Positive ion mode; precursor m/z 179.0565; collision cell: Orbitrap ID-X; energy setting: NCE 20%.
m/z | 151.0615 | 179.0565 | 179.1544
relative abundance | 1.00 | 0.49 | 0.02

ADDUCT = [M+H]+
FORMULA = C7H6N4O2
FRAGMENTS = 151.0615 C6H7N4O+
SMILES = O=C(O)Cc1nc2ncccn2n1
